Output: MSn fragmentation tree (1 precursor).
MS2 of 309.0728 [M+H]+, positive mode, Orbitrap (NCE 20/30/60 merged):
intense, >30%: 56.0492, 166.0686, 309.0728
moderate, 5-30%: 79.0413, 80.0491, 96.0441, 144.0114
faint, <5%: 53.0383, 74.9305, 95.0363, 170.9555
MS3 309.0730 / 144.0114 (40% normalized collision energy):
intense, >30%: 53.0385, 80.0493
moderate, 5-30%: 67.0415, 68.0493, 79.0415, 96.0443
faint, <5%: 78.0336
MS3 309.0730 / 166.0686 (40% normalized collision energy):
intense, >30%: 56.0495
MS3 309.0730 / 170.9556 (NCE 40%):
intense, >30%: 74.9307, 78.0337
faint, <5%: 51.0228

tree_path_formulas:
C14H17N2O2S2+, minus C9H11NS gives C5H6NO2S+
C14H17N2O2S2+, minus C5H5NO2S gives C9H12NS+
Formula: C14H16N2O2S2
Smiles: O=S(=O)(c1cccnc1)N1CCC(c2ccsc2)CC1
